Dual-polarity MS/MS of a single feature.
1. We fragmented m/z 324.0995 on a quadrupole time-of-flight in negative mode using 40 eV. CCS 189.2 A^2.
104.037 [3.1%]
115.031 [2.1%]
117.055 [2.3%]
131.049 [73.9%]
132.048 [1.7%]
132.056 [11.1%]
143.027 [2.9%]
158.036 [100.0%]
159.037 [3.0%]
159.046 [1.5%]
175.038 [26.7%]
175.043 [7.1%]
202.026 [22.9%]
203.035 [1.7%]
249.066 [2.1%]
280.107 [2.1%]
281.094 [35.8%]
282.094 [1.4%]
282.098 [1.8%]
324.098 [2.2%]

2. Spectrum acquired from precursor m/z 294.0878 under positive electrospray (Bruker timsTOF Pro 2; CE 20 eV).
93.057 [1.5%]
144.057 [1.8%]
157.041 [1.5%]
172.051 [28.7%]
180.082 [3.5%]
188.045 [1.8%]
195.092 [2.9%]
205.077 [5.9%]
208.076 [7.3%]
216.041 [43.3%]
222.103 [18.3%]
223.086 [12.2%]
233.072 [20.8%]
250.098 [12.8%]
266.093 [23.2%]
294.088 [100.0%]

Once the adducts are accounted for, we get 325.1068 from 324.0995 as [M-H]-; 325.1067 from 294.0878 as [M+H-CH3OH]+.
Question: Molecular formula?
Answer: C17H15N3O4
Question: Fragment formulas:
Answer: from the [M-H]- precursor, 202.026 C9H4N3O3-, 158.036 C8H4N3O-
Question: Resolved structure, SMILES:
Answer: COC(C(=O)Nc1cccc(-c2noc(=O)[nH]2)c1)c1ccccc1
Question: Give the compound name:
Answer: 2-methoxy-N-[3-(5-oxo-4,5-dihydro-1,2,4-oxadiazol-3-yl)phenyl]-2-phenylacetamide
